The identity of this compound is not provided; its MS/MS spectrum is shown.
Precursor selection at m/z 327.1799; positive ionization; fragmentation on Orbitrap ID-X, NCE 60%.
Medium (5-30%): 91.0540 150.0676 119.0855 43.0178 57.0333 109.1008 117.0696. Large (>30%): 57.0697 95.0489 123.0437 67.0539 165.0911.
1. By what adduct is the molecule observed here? [M+H]+
2. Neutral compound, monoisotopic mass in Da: 326.1729
3. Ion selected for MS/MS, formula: C17H27O6+
4. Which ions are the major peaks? 123.0437 C7H7O2+, 95.0489 C6H7O+, 57.0697 C4H9+
5. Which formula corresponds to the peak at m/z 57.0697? C4H9+
6. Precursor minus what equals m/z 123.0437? C10H20O4
7. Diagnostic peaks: 57.0697 = butyl cation
8. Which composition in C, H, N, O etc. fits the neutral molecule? C17H26O6
9. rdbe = 5
10. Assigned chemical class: Prenol lipids / Monoterpenoids
11. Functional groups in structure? ester, ketone, alcohol
12. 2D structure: C1(C(C)C)C(OC(C)=O)C=C(CO)C(=O)C1OC(=O)CC(C)C
